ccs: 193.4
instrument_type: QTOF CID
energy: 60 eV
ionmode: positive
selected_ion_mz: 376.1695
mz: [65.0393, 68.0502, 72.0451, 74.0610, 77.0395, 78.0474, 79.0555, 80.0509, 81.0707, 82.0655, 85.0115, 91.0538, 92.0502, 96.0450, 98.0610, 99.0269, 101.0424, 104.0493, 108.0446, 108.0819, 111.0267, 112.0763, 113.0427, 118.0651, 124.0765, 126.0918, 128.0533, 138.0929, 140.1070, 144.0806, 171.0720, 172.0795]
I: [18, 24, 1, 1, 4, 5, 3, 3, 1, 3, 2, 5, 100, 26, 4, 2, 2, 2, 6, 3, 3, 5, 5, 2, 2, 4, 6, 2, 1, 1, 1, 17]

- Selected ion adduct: [M+H]+
- Proposed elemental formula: C19H25N3O3S
- Proposed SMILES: Cc1nocc1CN1CCOC2(CCS(=O)(=Nc3ccccc3)CC2)C1
